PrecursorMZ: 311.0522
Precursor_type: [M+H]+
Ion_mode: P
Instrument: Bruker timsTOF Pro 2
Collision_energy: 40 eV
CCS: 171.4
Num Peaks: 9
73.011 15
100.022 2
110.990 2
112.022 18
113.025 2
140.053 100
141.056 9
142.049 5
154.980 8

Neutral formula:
C13H14N2O3S2
Structure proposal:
CCC(NC(=O)c1ccc(C(=O)O)s1)c1ncc(C)s1
